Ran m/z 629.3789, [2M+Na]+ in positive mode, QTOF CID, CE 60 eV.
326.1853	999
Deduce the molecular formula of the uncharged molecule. C17H25N3O2. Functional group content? amide, lactam, aniline nitrogen, benzene ring. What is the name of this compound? N,N-dimethyl-2-(2-{[2-oxo-1-(propan-2-yl)pyrrolidin-3-yl]amino}phenyl)acetamide. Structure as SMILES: CC(C)N1CCC(Nc2ccccc2CC(=O)N(C)C)C1=O.
